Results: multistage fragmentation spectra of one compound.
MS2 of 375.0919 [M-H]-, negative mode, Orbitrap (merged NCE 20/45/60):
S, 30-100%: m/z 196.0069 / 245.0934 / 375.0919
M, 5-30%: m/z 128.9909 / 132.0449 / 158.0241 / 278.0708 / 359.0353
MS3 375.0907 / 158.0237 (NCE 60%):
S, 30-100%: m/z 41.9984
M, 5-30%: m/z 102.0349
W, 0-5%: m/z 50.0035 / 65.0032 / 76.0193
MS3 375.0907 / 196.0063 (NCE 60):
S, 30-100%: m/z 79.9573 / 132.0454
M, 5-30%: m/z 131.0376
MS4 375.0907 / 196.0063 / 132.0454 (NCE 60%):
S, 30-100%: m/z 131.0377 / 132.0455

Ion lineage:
C19H17ClFN2O3-, minus C10H13ClFNO gives C9H4NO2-
What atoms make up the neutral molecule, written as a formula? C19H18ClFN2O3. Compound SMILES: O=C(Nc1ccc(CC(=O)N2CCOCC2)cc1)c1ccc(F)cc1Cl.
